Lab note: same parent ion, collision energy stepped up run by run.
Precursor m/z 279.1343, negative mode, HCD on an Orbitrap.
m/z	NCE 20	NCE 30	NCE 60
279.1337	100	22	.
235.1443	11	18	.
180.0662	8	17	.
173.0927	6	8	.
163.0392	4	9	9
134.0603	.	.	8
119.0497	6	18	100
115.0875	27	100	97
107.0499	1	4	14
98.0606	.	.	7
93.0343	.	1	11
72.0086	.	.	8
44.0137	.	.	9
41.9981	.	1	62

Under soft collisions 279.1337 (C14H19N2O4-) leads; under hard collisions 119.0497 (C8H7O-) leads.
1. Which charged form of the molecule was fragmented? [M-H]-
2. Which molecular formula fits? C14H20N2O4
3. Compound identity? Val-Tyr
4. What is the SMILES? CC(C)C(N)C(=O)NC(Cc1ccc(O)cc1)C(=O)O
